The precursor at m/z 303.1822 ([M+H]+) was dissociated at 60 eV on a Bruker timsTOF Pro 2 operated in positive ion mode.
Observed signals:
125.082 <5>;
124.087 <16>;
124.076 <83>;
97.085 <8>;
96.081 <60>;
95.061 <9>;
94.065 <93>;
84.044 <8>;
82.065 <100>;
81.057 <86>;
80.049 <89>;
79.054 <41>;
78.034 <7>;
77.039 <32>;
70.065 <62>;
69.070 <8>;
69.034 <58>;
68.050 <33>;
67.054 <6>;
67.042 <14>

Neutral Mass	302.1743
Candidate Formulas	C9H22N10S (-0.1 ppm), C13H23FN4O3 (-1.6 ppm), C16H22N4O2 (+2.1 ppm), C15H27ClN2O2 (-3.9 ppm), C15H26O6 (+6.6 ppm); 16 CHNOPSFCl formulas within 10 ppm
Formula	C16H22N4O2
Fragments	124.076 C7H10NO+, 94.065 C6H8N+, 82.065 C5H8N+, 81.057 C5H7N+, 80.049 C5H6N+
Diagnostic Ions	70.065 = pyrrolinium (proline/pyrrolidine immonium)
Groups	tertiary amine; pyrrolidine
Smiles	CC(C)c1cnc(CN2CCCC2c2noc(C3CC3)n2)o1
